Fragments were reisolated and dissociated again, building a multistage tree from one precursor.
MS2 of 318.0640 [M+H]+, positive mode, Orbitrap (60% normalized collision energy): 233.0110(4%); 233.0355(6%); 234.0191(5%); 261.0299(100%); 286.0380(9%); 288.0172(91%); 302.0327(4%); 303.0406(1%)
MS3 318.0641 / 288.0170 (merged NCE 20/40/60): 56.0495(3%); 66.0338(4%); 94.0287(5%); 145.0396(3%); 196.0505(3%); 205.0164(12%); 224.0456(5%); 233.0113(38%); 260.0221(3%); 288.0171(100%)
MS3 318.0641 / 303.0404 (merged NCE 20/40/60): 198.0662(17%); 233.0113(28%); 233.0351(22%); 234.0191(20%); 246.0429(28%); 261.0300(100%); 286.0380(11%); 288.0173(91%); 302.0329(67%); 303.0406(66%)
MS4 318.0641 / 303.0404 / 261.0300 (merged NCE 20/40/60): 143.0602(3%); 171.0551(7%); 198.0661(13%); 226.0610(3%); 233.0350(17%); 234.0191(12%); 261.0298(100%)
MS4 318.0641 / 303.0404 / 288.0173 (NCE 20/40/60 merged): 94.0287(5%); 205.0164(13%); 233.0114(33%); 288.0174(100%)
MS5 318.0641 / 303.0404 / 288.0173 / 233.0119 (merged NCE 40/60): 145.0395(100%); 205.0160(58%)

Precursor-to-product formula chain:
C15H13ClN3O3+, minus C2H6 gives C13H7ClN3O3+
C15H13ClN3O3+, minus CH3 gives C14H10ClN3O3+, minus C2H2O gives C12H8ClN3O2+
C15H13ClN3O3+, minus CH3 gives C14H10ClN3O3+, minus CH3 gives C13H7ClN3O3+, minus C2HNO gives C11H6ClN2O2+
FORMULA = C15H12ClN3O3
SMILES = COc1c(Cl)cc(-c2nc3ncccc3o2)cc1NC(C)=O
